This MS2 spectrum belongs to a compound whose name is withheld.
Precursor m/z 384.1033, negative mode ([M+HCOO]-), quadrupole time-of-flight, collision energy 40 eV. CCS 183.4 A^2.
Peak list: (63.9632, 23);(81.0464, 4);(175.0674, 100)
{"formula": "C15H18FN3O3S", "smiles": "CCNC(=O)CCS(=O)(=O)Cc1ccn(-c2cccc(F)c2)n1"}
